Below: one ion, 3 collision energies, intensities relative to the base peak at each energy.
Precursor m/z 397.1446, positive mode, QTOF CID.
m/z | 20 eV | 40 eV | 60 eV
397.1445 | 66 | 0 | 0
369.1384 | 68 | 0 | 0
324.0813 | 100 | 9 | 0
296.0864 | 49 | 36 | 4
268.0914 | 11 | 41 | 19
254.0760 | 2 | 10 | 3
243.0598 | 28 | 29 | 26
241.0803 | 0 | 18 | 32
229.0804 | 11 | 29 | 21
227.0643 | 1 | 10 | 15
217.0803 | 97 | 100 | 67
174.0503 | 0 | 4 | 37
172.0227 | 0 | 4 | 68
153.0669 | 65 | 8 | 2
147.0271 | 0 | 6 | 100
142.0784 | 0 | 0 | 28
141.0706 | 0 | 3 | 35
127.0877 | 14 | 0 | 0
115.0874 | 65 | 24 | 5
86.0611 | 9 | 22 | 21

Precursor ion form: [M+H]+
Fragmentation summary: 243.0598 C13H11N2OS+, 227.0643 C13H11N2S+, 217.0803 C12H13N2S+, 172.0227 C10H6NS+, 86.0611 C4H8NO+
Composition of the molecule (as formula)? C19H20N6O2S
SMILES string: CN(C)C(=O)Cn1cc(C(=O)Nc2nc(-c3ccc4c(c3)CCC4)cs2)nn1
